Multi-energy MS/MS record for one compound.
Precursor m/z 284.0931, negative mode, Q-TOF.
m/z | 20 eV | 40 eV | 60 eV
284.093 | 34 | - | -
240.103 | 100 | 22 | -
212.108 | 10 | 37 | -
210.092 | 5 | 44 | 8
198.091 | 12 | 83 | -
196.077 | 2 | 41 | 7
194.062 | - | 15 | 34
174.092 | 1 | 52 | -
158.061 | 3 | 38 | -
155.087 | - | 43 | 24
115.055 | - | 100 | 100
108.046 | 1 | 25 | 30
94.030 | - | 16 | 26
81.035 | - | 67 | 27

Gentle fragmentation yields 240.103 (C15H14NO2-) as the main ion, while stronger fragmentation makes 115.055 (C9H7-) the main ion.
Q: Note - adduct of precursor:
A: [M-H]-
Q: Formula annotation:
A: C16H15NO4
Q: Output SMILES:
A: Cc1occc1C(=O)N1Cc2ccccc2CC1C(=O)O
Q: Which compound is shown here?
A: 2-(2-methylfuran-3-carbonyl)-1,2,3,4-tetrahydroisoquinoline-3-carboxylic acid
